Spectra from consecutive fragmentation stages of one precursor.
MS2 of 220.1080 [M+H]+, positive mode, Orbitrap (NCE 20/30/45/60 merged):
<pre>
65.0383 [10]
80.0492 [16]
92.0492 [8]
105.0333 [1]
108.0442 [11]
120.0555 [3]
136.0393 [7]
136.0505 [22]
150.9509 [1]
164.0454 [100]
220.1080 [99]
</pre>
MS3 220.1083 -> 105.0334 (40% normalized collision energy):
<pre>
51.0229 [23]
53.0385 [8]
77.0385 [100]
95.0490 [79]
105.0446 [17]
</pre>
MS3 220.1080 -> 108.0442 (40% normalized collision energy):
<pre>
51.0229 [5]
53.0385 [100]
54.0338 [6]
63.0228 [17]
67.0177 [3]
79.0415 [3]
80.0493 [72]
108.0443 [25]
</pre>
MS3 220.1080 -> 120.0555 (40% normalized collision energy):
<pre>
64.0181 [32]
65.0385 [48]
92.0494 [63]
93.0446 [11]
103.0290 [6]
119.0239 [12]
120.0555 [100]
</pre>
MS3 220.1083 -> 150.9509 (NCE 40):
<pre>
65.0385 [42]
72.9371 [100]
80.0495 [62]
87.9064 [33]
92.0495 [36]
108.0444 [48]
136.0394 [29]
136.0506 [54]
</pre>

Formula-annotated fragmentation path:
C11H14N3O2+ -(C5H8O2)-> C6H6N3+
{"formula": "C11H13N3O2", "smiles": "CC(C)Cn1ncc2cc(C(=O)O)cnc21", "name": "1-(2-methylpropyl)-1H-pyrazolo[3,4-b]pyridine-5-carboxylic acid"}
